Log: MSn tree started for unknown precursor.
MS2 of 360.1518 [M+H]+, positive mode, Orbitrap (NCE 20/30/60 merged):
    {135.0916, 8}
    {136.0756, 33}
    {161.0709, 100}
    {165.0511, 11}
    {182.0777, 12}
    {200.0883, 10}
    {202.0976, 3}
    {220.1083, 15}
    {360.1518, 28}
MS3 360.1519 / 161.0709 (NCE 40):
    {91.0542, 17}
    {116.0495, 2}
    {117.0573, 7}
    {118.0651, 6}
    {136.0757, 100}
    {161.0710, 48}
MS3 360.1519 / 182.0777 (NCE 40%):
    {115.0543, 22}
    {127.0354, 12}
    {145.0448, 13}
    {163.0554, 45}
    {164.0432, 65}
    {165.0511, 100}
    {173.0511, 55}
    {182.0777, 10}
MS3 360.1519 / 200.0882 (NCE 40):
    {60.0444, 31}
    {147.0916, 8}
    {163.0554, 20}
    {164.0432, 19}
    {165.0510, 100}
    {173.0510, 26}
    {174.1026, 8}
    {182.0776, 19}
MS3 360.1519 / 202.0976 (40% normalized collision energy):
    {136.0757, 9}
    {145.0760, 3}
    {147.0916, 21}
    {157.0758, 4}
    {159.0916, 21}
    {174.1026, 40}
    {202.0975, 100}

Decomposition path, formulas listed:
C19H20F2N3O2+, minus C10H11F2NO gives C9H9N2O+
C19H20F2N3O2+, minus C9H10N2O2 gives C10H10F2N+
C19H20F2N3O2+, minus C9H8N2O gives C10H12F2NO+
C19H20F2N3O2+, minus C8H8F2O gives C11H12N3O+
1. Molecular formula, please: C19H19F2N3O2
2. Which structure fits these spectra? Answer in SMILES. C1C(O)CN(C(=O)Nc2ccc3c(n2)CCC3)C1c1ccc(F)c(F)c1
